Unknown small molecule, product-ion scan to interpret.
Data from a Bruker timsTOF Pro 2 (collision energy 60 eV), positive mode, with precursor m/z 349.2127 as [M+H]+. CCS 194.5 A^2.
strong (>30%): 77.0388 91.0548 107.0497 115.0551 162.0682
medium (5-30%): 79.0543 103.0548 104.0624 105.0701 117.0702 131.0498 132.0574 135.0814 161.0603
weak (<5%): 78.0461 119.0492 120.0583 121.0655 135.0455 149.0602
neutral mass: 348.2049
precursor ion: C19H29N2O4+
fragments: 162.0682 C10H10O2+; 115.0551 C9H7+; 107.0497 C7H7O+; 104.0624 C8H8+; 103.0548 C8H7+; 91.0548 C7H7+; 79.0543 C6H7+; 77.0388 C6H5+
diagnostic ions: 91.0548 = benzyl/tropylium; 77.0388 = phenyl
formula: C19H28N2O4
rdbe: 7
smiles: CC=Cc1ccc(OCC(=O)N(C)CC(=O)NC(C)(C)C)c(OC)c1
